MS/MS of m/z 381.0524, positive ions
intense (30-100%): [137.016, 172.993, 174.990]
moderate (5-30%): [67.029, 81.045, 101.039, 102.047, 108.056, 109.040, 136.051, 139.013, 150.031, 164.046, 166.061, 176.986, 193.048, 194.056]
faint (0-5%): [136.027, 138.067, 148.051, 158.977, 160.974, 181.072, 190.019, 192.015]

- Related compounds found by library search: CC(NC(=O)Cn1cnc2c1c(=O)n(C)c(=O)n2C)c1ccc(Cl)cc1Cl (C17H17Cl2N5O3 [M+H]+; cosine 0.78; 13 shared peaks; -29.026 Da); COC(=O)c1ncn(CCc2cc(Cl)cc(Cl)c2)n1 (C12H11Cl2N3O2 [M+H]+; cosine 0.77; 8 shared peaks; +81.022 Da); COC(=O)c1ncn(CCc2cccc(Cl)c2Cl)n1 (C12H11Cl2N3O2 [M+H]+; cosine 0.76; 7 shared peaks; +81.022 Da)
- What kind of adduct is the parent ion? [M+H]+
- Which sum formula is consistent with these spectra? C16H14Cl2N4O3
- Compound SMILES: Cc1onc2c(=O)n(C)nc(C(=O)NCCc3c(Cl)cccc3Cl)c12
- MS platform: Bruker timsTOF Pro 2
- Which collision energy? 40 eV
- Collision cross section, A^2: 181.7
